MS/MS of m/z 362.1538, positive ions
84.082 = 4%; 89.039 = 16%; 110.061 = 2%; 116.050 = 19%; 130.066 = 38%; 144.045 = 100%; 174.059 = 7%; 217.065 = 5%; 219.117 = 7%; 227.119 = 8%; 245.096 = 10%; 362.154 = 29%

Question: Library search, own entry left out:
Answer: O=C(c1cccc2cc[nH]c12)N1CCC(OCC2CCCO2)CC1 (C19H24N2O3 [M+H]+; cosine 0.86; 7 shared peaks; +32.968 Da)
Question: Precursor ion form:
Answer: [M+H]+
Question: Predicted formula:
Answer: C18H23N3O3S
Question: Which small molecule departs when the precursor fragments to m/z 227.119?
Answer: C4H9NO2S
Question: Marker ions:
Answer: 84.082 = tetrahydropyridinium (piperidine type)
Question: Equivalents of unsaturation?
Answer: 9
Question: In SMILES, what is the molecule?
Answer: c1c(C(=O)N2CCC(N3CCS(=O)(=O)CC3)CC2)[nH]c2ccccc12
Question: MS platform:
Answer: Bruker timsTOF Pro 2
Question: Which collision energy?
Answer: 20/40/60 eV combined
Question: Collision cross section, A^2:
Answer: 185.8
